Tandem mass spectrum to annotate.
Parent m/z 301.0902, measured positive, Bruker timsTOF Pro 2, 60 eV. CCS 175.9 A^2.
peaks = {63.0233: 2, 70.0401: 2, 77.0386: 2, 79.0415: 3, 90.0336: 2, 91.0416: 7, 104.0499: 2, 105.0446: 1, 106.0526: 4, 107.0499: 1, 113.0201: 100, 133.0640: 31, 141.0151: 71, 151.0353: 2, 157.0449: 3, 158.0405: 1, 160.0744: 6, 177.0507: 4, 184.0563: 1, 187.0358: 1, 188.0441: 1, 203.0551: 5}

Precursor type [M+H]+; M(neutral) = 301.0902 - 1.0073 = 300.0829 Da.
Taking C15H10F2N4O from the 49 candidates at 10 ppm (+2.2 ppm error, RDBE 12).
Product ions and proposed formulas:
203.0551 C12H7F2N+, loss of C3H4N3O
141.0151 C7H3F2O+, loss of C8H8N4
113.0201 C6H3F2+, loss of C9H8N4O
Answer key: 3,5-difluoro-N-[3-(4H-1,2,4-triazol-4-yl)phenyl]benzamide (C15H10F2N4O); SMILES O=C(Nc1cccc(-n2cnnc2)c1)c1cc(F)cc(F)c1
